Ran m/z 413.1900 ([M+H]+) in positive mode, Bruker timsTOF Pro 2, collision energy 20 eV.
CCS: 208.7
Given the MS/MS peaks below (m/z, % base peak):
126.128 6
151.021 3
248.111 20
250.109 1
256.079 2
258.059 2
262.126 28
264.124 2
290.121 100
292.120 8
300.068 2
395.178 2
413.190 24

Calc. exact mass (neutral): 412.1821. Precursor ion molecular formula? C23H29N2O3S+. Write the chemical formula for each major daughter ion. 290.121 C16H20NO2S+; 262.126 C15H20NOS+; 248.111 C14H18NOS+. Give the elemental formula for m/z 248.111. C14H18NOS+. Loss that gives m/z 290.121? C7H9NO. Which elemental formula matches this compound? C23H28N2O3S. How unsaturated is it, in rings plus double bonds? 11. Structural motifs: amide, methoxy, thioether, benzene ring. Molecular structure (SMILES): c1(SCC(=O)NCC2CCCCC2)ccccc1C(=O)Nc1cccc(OC)c1.
